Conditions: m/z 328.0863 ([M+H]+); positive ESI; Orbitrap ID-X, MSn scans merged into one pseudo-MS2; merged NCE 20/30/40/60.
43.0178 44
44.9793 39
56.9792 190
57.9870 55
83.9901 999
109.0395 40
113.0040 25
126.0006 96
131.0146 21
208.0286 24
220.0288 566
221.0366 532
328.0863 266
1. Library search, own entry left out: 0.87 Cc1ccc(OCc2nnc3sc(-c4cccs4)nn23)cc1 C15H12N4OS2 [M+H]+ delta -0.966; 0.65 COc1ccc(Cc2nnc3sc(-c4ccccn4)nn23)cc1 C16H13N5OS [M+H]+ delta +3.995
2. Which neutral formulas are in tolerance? C15H13N5O2S (+0.1 ppm), C13H7F2N9 (-0.7 ppm), C10H13F4N5OS (+4.1 ppm), C12H19F2NO3S2 (+4.8 ppm), C12H11F6N3O (-4.9 ppm); 37 CHNOPSFCl formulas within 5 ppm
3. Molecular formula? C15H13N5O2S
4. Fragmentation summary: 220.0288 C8H6N5OS+
5. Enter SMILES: Cc1ccc(OCc2nnc3sc(-c4cc(C)on4)nn23)cc1
